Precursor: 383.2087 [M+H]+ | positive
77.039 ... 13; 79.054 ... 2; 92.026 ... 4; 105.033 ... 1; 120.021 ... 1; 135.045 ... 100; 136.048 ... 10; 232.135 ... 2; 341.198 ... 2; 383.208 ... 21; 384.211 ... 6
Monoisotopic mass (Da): 382.2005. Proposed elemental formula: C21H26N4O3. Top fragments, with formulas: 135.045 C8H7O2+; 77.039 C6H5+. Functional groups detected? amide; methoxy; benzene ring; pyrimidine. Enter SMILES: COc1ccccc1C(=O)N1CCCC(N(Cc2cncnc2)C(C)=O)CC1. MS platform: Bruker timsTOF Pro 2. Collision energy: 20/40/60 eV combined. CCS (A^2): 190.1.
